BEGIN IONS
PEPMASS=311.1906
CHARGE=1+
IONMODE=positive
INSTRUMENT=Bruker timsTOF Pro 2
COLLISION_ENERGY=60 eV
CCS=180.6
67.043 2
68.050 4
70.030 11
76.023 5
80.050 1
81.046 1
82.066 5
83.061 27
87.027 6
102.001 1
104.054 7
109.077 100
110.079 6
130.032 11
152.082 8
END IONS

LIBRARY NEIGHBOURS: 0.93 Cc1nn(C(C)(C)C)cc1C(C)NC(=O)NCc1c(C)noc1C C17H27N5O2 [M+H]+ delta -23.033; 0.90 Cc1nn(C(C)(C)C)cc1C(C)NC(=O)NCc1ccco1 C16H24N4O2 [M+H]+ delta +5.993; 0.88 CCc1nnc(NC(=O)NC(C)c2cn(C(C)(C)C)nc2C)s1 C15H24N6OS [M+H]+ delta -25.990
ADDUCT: [M+H]+
CANDIDATE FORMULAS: C15H32ClO2P (+1.5 ppm), C15H26N4OS (+1.9 ppm), C20H23FN2 (-3.9 ppm), C14H31ClN2OS (-4.0 ppm), C8H23FN10S (+6.9 ppm); 20 CHNOPSFCl formulas within 10 ppm
FORMULA: C15H26N4OS
SMILES: C1CN(C(=O)NC(C)c2cn(C(C)(C)C)nc2C)CCS1
